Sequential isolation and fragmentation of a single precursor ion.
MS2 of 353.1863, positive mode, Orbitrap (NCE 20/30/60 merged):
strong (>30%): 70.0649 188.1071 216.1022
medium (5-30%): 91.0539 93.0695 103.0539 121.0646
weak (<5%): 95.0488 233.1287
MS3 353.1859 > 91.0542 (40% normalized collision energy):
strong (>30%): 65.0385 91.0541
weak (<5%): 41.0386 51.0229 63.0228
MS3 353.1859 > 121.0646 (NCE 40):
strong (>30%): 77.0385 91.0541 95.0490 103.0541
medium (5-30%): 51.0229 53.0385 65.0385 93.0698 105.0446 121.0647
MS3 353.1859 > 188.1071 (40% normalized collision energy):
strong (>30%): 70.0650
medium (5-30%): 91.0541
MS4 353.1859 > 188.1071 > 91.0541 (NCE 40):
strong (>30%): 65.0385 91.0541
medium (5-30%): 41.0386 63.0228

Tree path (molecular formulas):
C21H25N2O3+ -(C14H18N2O3)-> C7H7+
C21H25N2O3+ -(C13H16N2O2)-> C8H9O+
C21H25N2O3+ -(C9H11NO2)-> C12H14NO+ -(C5H7NO)-> C7H7+
How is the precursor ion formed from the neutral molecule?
[M+H]+
Which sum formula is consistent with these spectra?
C21H24N2O3
Give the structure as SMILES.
CC(NC(=O)C1CCCN1C(=O)Cc1ccccc1)c1cccc(O)c1
